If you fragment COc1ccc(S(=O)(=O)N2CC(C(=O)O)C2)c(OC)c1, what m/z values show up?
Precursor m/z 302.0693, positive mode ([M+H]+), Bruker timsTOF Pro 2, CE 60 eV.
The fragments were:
77.0390 999 C6H5+
107.0131 897
92.0260 836 C6H4O+
79.0183 642
122.0369 634 C7H6O2+
125.0602 508 C7H9O2+
110.0367 337
94.0416 219 C6H6O+
68.9974 100 C3HO2+
82.0418 97
109.0289 95
65.0394 74
107.0494 53 C7H7O+
79.0544 47 C6H7+
63.0237 44
64.0310 26
CCS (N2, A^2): 161.5
